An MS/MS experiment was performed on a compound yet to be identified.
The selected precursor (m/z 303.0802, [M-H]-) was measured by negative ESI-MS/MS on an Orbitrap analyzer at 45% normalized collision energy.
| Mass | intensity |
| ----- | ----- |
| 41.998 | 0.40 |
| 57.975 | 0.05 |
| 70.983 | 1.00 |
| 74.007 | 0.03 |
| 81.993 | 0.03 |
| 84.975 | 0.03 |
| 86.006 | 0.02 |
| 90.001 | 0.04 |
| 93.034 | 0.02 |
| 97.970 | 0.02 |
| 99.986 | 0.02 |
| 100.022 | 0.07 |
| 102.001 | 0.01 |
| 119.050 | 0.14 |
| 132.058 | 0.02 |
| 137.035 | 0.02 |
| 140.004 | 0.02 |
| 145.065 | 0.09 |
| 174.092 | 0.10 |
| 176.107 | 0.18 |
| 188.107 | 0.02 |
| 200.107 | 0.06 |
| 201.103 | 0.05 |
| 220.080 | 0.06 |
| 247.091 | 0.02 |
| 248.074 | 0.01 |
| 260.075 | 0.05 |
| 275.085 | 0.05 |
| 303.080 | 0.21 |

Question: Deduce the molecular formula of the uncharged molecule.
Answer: C15H16N2O3S
Question: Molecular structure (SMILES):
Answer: c1sc(=O)[nH]c1C(=O)N1CCC(c2ccc(O)cc2)CC1
